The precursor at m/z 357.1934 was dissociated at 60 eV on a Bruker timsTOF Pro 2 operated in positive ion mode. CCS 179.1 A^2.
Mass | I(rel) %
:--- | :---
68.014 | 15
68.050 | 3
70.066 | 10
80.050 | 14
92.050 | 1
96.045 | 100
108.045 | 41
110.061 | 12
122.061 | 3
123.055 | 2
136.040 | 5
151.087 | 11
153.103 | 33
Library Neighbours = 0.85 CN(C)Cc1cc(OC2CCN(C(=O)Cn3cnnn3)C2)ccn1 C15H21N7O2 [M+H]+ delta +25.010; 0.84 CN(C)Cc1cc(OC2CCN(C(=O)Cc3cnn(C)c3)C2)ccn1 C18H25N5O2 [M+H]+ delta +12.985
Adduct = [M+H]+
Neutral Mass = 356.1848
Formula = C19H24N4O3
Precursor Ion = C19H25N4O3+
Fragments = 153.103 C8H13N2O+, 151.087 C8H11N2O+, 110.061 C6H8NO+, 108.045 C6H6NO+, 96.045 C5H6NO+, 80.050 C5H6N+, 70.066 C4H8N+, 68.014 C3H2NO+
Smiles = CN(C)Cc1cc(OC2CCN(C(=O)c3conc3C3CC3)C2)ccn1
Name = [(4-{[1-(3-cyclopropyl-1,2-oxazole-4-carbonyl)pyrrolidin-3-yl]oxy}pyridin-2-yl)methyl]dimethylamine
